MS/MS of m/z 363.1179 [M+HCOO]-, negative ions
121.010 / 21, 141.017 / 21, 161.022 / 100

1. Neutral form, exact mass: 318.1191
2. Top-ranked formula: C14H17F3N2O3
3. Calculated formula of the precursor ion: C15H18F3N2O5-
4. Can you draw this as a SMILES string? O=C(NCCOc1ccc(C(F)(F)F)cc1)NC1CCOC1
5. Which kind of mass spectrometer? Bruker timsTOF Pro 2
6. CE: 60 eV
7. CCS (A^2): 185.2
